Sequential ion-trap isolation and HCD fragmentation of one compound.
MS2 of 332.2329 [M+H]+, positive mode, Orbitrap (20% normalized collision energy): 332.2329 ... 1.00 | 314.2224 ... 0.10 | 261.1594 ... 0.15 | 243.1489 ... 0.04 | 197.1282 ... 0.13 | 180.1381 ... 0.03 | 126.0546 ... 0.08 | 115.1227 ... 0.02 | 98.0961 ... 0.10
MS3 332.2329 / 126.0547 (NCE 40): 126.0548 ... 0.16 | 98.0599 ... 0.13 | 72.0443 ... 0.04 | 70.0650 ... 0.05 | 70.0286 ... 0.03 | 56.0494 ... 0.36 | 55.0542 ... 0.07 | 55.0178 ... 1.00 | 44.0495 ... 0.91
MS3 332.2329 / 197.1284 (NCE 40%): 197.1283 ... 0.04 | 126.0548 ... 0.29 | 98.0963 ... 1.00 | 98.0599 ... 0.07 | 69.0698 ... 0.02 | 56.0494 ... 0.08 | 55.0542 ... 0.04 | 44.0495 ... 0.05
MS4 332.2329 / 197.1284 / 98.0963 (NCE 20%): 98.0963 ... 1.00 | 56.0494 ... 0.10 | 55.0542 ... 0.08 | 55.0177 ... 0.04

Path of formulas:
C19H30N3O2+, minus C13H22N2 gives C6H8NO2+
C19H30N3O2+, minus C9H13N gives C10H17N2O2+, minus C4H5NO2 gives C6H12N+
Formula	C19H29N3O2
Smiles	c1(C(C)C)ccc(NC(=O)CCC(=O)NCCN2CCCC2)cc1
